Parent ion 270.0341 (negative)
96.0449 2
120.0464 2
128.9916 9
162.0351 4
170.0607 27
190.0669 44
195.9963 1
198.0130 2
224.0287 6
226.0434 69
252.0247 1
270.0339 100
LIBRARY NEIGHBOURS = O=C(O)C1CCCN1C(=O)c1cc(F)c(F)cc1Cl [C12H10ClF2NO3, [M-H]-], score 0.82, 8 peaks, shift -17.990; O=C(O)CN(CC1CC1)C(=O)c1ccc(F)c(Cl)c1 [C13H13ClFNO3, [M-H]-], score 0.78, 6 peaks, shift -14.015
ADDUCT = [M-H]-
CANDIDATE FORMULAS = C12H11ClFNO3 (+0.8 ppm), C10H7F2N3O4 (+3.4 ppm), C11H14NO3PS (-6.7 ppm); 33 CHNOPSFCl formulas within 10 ppm
FORMULA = C12H11ClFNO3
PRECURSOR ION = C12H10ClFNO3-
FRAGMENTS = 226.0434 C11H10ClFNO-; 224.0287 C11H8ClFNO-; 190.0669 C11H9FNO-; 170.0607 C11H8NO-; 128.9916 C6H3ClF-
GROUPS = carboxylic acid, amide, benzene ring, pyrrolidine, aryl fluoride, aryl chloride
SMILES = O=C(O)C1CCCN1C(=O)c1ccc(F)c(Cl)c1
INSTRUMENT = Bruker timsTOF Pro 2
COLLISION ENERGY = stepped 20/40/60 eV
CCS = 158.9
